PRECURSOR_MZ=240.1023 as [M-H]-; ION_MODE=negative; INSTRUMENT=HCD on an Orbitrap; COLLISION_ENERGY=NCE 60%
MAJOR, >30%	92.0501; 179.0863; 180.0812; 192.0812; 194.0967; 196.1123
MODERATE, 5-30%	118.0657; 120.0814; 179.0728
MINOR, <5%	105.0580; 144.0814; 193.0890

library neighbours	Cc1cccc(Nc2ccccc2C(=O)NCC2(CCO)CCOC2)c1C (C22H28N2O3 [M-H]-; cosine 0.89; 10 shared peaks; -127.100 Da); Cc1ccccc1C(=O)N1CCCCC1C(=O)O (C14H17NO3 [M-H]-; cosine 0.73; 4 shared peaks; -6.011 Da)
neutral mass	241.1103
candidate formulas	C10H16ClN5 (+0.6 ppm), C15H15NO2 (-2.9 ppm), C8H12FN7O (+3.5 ppm); 7 CHNOPSFCl formulas within 5 ppm
formula	C15H15NO2
fragments	196.1123 C14H14N-; 194.0967 C14H12N-; 192.0812 C14H10N-; 180.0812 C13H10N-; 179.0863 C14H11-; 179.0728 C13H9N-; 120.0814 C8H10N-; 92.0501 C6H6N-
neutral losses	CO2 (carbon dioxide) to 196.1123, CH2O2 (formic acid (or H2O + CO)) to 194.0967
smiles	Cc1cccc(Nc2ccccc2C(=O)O)c1C
name	mefenamic acid
